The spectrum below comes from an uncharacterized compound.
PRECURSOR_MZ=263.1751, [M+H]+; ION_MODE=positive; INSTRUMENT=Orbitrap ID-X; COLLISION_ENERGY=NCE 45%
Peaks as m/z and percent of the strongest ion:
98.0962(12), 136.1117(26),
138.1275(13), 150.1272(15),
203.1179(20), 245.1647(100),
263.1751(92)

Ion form [M+H]+; neutral M computed as 263.1751 - 1.0073 = 262.1678.
Got 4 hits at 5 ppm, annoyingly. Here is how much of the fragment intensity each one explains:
C15H22N2O2 -1.2 ppm, 100%
C10H23ClN6 +2.1 ppm, 24%
C8H22N8S -3.8 ppm, 7%
C8H19FN8O +4.7 ppm, 39%
Only C15H22N2O2 explains m/z 138.1275, assigning it to C9H16N+; C8H19FN8O does not.
Of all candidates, C15H22N2O2 explains the product ions best (-1.2 ppm, RDBE 6).
The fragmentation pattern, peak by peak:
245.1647 C15H21N2O+, loss of water (H2O)
203.1179 C12H15N2O+, loss of C3H8O
150.1272 C10H16N+, loss of C5H7NO2
138.1275 C9H16N+, loss of C6H7NO2
136.1117 C9H14N+, loss of C6H9NO2
98.0962 C6H12N+, loss of C9H11NO2
Suggested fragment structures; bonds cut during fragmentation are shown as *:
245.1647 *[N+]12CCCC3CN4C(=O)C=CCC4C(CCC1)C32
What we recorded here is Oxysophocarpine, with formula C15H22N2O2 and SMILES O=C1C=CCC2C3CCC[N+]4([O-])CCCC(CN12)C34.
NP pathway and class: Alkaloids; Lysine alkaloids
